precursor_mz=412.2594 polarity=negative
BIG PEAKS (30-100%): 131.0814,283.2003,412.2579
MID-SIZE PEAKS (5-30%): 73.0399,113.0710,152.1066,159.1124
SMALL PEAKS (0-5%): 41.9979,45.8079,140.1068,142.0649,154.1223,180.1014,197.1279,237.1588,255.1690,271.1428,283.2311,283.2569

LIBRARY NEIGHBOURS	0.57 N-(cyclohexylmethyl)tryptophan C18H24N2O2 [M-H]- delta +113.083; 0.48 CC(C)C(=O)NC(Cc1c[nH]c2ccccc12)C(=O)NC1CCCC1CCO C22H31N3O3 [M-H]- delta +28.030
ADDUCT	[M-H]-
FORMULA	C24H35N3O3
FRAGMENTS	283.2003 C15H27N2O3-, 271.1428 C16H19N2O2-, 237.1588 C13H21N2O2-, 159.1124 C7H15N2O2-, 152.1066 C9H14NO-
SMILES	CCOCCCNC(=O)C(Cc1c[nH]c2ccccc12)NC(=O)C1CCC(C)CC1
NAME	N-(3-ETHOXYPROPYL)-3-(1H-INDOL-3-YL)-2-[(4-METHYLCYCLOHEXYL)FORMAMIDO]PROPANAMIDE
INSTRUMENT	Orbitrap ID-X
COLLISION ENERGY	NCE 20/30/60 merged
